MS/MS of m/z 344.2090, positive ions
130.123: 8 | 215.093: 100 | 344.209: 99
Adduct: [M+H]+
Neutral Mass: 343.2008
Candidate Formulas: C15H26FN5O3 (-0.7 ppm), C9H27FN9O2P (+2.3 ppm), C18H25N5O2 (+2.6 ppm), C15H29ClF3N3 (+4.4 ppm), C13H31FN3O4P (-5.5 ppm); 28 CHNOPSFCl formulas within 10 ppm
Formula: C18H25N5O2
Rdbe: 9
Groups: methoxy, urea, pyridine, piperidine, pyrazole
Smiles: COCC1CCCN(C(=O)Nc2ccc(-n3nc(C)cc3C)nc2)C1
Instrument: Bruker timsTOF Pro 2
Collision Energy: 20 eV
Ccs: 188.2
